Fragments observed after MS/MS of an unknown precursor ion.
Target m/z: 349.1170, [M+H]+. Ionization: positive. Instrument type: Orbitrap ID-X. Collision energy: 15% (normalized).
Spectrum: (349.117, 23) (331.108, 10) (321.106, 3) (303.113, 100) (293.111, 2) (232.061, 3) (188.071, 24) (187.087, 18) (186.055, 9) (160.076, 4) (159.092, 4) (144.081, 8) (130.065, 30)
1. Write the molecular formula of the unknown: C20H16N2O4
2. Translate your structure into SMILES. O=C(NC(Cc1c[nH]c2ccccc12)C(=O)O)c1cc2ccccc2o1
